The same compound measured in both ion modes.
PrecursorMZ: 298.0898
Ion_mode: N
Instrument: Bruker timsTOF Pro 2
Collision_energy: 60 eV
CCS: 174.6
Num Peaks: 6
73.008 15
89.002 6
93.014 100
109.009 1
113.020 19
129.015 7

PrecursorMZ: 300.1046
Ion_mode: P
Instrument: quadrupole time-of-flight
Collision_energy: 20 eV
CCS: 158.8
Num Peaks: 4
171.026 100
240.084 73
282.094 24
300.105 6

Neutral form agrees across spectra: 299.0971 from 298.0898 as [M-H]-, 299.0973 from 300.1046 as [M+H]+.
So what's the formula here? C14H15F2NO4
Fragment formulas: from the [M+H]+ precursor, 282.094 C14H14F2NO3+; 240.084 C12H12F2NO2+; 171.026 C8H5F2O2+
Output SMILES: COc1c(F)ccc(F)c1C(=O)N1CCCC1CC(=O)O
